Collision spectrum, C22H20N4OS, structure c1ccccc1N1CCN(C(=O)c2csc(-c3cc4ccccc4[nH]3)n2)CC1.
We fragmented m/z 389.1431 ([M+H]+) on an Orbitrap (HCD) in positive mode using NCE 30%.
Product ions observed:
tall, above 30% of base peak: 245.038, 270.069, 346.100
medium, 5-30%: 161.107, 296.085, 371.132, 389.142
short, below 5%: 120.081, 199.032
